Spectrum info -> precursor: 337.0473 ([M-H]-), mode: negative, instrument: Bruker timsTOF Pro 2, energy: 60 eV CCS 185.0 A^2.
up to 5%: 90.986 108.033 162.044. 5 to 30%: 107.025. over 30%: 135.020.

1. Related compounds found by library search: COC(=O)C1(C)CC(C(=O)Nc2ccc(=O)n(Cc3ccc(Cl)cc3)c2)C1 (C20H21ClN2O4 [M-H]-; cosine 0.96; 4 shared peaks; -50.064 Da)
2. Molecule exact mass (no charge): 338.0548
3. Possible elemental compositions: C12H13F3N2O4S (-0.7 ppm), C9H11F5N2O6 (+2.5 ppm), C10H7FN8O5 (+6.6 ppm), C15H15ClF4S (+7.9 ppm), C12H8F2N6O4 (-8.7 ppm); 126 CHNOPSFCl formulas within 10 ppm
4. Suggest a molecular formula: C12H13F3N2O4S
5. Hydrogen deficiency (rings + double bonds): 6
6. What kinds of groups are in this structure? amide; sulfone; pyridine; trifluoromethyl
7. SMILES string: O=C(Nc1ccc(OCC(F)(F)F)nc1)C1CCS(=O)(=O)C1
